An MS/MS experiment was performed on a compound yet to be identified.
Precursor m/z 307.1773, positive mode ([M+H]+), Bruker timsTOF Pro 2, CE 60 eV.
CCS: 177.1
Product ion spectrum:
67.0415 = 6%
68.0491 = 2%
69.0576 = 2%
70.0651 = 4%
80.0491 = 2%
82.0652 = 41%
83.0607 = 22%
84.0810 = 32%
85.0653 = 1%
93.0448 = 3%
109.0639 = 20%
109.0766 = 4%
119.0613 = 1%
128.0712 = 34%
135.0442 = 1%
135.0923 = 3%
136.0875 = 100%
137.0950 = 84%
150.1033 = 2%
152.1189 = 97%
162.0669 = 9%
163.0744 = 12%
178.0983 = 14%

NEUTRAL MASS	306.1692
FRAGMENTS	178.0983 C9H12N3O+, 162.0669 C8H8N3O+, 152.1189 C8H14N3+, 136.0875 C7H10N3+, 128.0712 C6H10NO2+, 84.0810 C5H10N+, 83.0607 C4H7N2+, 82.0652 C5H8N+
FORMULA	C15H22N4O3
SMILES	COC(=O)N1CCCC1C(=O)Nc1cc(C)nc(C(C)C)n1
